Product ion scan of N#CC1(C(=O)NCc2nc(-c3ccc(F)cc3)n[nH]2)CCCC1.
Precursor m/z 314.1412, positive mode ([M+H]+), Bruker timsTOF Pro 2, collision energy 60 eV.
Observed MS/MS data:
| m/z | rel. int. | ion |
|---|---|---|
| 122.041 | 100 |  |
| 95.030 | 12 | C6H4F+ |
| 67.055 | 6 | C5H7+ |
| 75.023 | 2 | C6H3+ |
CCS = 178.9
